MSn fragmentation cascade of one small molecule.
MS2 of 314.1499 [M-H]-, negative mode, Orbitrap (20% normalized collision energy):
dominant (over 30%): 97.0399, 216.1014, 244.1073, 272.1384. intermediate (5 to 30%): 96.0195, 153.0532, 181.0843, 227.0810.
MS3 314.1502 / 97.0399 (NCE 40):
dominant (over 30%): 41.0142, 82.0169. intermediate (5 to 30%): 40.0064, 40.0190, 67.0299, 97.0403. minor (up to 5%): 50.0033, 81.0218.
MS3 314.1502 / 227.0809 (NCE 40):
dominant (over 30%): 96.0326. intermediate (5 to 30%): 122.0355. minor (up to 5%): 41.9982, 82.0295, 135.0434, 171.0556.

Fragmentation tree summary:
C17H20N3O3-, minus C13H15NO2 gives C4H5N2O-
C17H20N3O3-, minus C4H9NO gives C13H11N2O2-
formula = C17H21N3O3
smiles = Cc1cc(NC(=O)C(Cc2ccccc2)NC(=O)C(C)C)no1
